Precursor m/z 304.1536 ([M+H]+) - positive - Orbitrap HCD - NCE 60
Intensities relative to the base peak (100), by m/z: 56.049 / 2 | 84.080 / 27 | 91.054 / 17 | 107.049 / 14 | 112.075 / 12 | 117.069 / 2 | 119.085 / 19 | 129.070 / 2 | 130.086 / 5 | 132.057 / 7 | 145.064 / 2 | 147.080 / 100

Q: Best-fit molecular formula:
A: C17H21NO4
Q: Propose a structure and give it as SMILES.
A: C1CCN(C(=O)C2CCCc3c(O)cccc32)CC1C(=O)O
